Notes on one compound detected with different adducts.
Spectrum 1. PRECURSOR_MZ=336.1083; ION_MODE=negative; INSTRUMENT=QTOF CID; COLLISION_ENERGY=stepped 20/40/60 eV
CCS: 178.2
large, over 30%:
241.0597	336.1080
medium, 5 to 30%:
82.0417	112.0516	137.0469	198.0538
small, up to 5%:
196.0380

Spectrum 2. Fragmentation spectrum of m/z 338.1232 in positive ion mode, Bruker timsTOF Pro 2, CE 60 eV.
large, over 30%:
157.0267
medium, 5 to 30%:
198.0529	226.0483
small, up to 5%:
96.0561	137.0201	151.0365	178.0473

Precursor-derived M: 337.1156 from 336.1083 as [M-H]-, 337.1159 from 338.1232 as [M+H]+.
Give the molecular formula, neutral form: C15H14F3N5O. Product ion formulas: from the [M-H]- precursor, 241.0597 C11H8F3N2O-, 198.0538 C10H7F3N-, 196.0380 C10H5F3N-, 137.0469 C5H5N4O-. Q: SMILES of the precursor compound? c12cc(C(F)(F)F)ccc1n(C)c(C(=O)NCc1n[nH]c(C)n1)c2.
